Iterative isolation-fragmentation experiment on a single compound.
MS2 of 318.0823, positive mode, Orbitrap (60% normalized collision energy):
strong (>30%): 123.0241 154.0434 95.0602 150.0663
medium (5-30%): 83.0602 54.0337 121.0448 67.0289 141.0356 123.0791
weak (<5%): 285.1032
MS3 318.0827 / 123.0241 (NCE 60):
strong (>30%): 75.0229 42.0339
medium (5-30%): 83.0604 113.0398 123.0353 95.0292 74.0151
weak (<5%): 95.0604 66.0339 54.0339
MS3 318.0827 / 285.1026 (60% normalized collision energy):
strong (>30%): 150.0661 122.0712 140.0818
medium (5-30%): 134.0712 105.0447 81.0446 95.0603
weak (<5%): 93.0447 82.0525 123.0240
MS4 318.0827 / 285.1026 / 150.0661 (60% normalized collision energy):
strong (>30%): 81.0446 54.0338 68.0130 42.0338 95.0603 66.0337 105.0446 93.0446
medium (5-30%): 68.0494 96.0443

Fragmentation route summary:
C14H13FN5OS+, minus HS gives C14H12FN5O+
adduct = [M+H]+
formula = C14H12FN5OS
smiles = Cc1cc(N)nc(SCc2nnc(-c3ccc(F)cc3)o2)n1
